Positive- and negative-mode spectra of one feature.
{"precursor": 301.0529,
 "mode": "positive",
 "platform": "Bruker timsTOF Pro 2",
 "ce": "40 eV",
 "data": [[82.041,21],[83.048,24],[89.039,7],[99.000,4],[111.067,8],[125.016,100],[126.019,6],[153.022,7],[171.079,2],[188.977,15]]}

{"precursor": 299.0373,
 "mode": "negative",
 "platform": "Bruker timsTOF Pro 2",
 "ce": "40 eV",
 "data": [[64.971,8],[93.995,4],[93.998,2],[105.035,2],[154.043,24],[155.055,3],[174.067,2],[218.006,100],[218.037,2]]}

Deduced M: 300.0456 from 301.0529 as [M+H]+; 300.0446 from 299.0373 as [M-H]-.
Question: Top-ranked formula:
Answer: C11H13ClN4O2S
Question: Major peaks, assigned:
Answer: from the [M-H]- precursor, 218.006 C8H9ClNO2S-, 64.971 HO2S-
Question: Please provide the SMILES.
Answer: Cc1cccc(S(=O)(=O)N(C)Cc2nnc[nH]2)c1Cl
